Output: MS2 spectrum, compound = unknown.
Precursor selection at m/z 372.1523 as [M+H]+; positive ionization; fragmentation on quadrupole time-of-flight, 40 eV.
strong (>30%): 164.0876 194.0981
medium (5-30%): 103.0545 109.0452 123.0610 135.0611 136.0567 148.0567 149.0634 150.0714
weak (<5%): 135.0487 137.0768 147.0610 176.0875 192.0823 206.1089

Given [M+H]+, one obtains M = 372.1523 - 1.0073 = 371.1450 Da.
Taking C20H19F2N3O2 from the 82 candidates at 10 ppm (+1.3 ppm error, RDBE 12).
So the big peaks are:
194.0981 C11H13FNO+, loss of C9H7FN2O
164.0876 C10H11FN+, loss of C10H9FN2O2
150.0714 C9H9FN+, loss of C11H11FN2O2
149.0634 C9H8FN+, loss of C11H12FN2O2
147.0610 C10H8F+, loss of C10H12FN3O2
109.0452 C7H6F+, loss of C13H14FN3O2; fluorobenzyl
103.0545 C8H7+, loss of C12H13F2N3O2
Product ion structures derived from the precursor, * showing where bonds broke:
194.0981 *CN1CCOC(c2ccc(F)cc2)C1
109.0452 *c1ccc(C)c(F)c1
On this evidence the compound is 4-{[3-(3-fluoro-4-methylphenyl)-1,2,4-oxadiazol-5-yl]methyl}-2-(4-fluorophenyl)morpholine (C20H19F2N3O2), SMILES Cc1ccc(-c2noc(CN3CCOC(c4ccc(F)cc4)C3)n2)cc1F.
